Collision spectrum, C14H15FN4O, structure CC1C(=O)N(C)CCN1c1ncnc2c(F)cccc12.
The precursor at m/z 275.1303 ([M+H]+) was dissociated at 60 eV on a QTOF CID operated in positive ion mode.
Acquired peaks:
dominant, 30-100%: 124.056,129.045,147.037,149.052,163.067,164.064,175.065,176.064,177.069,190.078. intermediate, 5-30%: 102.034,112.076,116.050,122.040,134.041,135.048,148.044,151.067,156.057,188.062.
CCS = 160.0
